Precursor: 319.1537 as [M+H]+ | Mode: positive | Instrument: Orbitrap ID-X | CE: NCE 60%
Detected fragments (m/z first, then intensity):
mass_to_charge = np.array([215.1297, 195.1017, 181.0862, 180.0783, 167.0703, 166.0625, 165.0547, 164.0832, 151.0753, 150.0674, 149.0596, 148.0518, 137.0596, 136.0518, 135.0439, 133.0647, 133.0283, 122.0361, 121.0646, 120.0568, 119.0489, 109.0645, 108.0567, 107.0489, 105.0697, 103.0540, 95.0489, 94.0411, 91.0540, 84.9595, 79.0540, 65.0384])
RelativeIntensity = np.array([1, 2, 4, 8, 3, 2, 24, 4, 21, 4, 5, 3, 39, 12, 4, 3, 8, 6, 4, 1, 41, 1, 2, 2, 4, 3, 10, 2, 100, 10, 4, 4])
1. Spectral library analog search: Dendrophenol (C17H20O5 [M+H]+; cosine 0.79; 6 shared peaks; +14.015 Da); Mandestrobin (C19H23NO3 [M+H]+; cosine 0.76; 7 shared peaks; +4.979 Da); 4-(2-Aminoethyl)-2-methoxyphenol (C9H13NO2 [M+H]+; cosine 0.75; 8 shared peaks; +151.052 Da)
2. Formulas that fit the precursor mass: C18H22O5 (-0.9 ppm), C11H22N6O3S (-3.1 ppm), C13H22F4O4 (+3.1 ppm), C13H25F3O3S (-3.9 ppm), C8H24Cl2N8O (+4.4 ppm); 22 CHNOPSFCl formulas within 5 ppm
3. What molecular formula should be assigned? C18H22O5
4. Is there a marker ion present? 91.0540 = benzyl/tropylium
5. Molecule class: Phenylpropanoids and polyketides > Stilbenes
6. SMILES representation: C(Cc1ccc(OC)c(O)c1)c1cc(OC)c(OC)c(OC)c1
7. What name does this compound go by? Erianin
8. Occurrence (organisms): Dendrobium chrysotoxum, Dendrobium thyrsiflorum, Dendrobium officinale
